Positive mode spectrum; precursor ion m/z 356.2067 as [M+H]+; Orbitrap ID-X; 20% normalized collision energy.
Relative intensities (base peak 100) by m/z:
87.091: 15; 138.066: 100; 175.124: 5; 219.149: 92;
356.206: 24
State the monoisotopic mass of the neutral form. 355.2008
Formula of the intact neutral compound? C19H25N5O2
Putative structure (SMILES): C1CN(C(=O)Cc2ccc(C)cc2)CCN1C(=O)Nc1cc(C)nn1C
